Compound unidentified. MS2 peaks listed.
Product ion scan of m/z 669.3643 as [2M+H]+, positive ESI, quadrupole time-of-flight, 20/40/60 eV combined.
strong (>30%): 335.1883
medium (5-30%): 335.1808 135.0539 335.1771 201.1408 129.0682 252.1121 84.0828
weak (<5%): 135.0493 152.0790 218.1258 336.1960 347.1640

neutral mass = 334.1794
precursor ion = C40H45N8O2+
formula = C20H22N4O
rdbe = 12
groups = amide; benzene ring; indole; piperidine; pyrazole
smiles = O=C(c1n[nH]c2c1CCC2)N1CCC(c2c[nH]c3ccccc23)CC1
